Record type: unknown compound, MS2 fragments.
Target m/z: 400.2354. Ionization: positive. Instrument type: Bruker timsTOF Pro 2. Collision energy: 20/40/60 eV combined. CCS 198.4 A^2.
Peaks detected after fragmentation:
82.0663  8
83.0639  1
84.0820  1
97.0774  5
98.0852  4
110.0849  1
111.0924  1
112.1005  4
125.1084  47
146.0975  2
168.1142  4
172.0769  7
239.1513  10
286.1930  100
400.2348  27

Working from [M+H]+: M = 400.2354 - 1.0073 = 399.2281 Da.
The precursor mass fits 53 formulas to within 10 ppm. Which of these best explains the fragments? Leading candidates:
C21H29N5O3 +2.7 ppm, 99%
C21H29F4N3 -4.1 ppm, 99%
C15H30N9O2P +5.3 ppm, 99%
Tie-break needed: C21H29N5O3 = C21H29F4N3 on fragment coverage. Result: C21H29N5O3 (+2.7 ppm, RDBE 10).
Fragment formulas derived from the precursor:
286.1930 C17H24N3O+, loss of C4H6N2O2
239.1513 C11H19N4O2+, loss of C10H11NO
172.0769 C11H10NO+, loss of C10H20N4O2
125.1084 C7H13N2+, loss of C14H17N3O3
112.1005 C6H12N2+, loss of C15H18N3O3
97.0774 C5H9N2+, loss of C16H21N3O3
82.0663 C5H8N+, loss of C16H22N4O3
Substructure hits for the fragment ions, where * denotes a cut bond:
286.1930 *C(C)N1CCN(CC(=O)N2CCCc3ccccc32)CC1
239.1513 *CN1CCN(C(C)c2nc(COC)no2)CC1
172.0769 *CC(=O)N1CCCc2ccccc21
125.1084 *CN1CCN(C(*)C)CC1
This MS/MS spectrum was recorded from COCc1noc(C(C)N2CCN(CC(=O)N3CCCc4ccccc43)CC2)n1, which has the formula C21H29N5O3.
Positional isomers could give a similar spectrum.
